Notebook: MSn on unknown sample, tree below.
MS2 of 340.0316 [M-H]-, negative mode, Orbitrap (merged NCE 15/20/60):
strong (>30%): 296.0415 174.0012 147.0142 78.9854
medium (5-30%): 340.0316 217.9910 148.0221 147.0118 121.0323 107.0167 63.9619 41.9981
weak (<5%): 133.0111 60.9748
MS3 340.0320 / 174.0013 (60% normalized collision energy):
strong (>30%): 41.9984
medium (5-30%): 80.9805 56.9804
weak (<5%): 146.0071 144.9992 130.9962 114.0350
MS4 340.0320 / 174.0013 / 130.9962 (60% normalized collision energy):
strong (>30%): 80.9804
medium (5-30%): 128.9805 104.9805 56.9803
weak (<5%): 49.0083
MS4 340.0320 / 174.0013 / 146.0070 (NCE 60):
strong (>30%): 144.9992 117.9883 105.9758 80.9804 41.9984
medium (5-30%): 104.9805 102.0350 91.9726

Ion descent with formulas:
C14H14NO5S2-, minus C5H10O4S gives C9H4NOS-, minus CHNO gives C8H3S-
C14H14NO5S2-, minus C5H10O4S gives C9H4NOS-, minus CO gives C8H4NS-
1. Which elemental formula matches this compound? C14H15NO5S2
2. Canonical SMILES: CC(C)S(=O)(=O)CC(=O)Nc1ccc2sc(C(=O)O)cc2c1
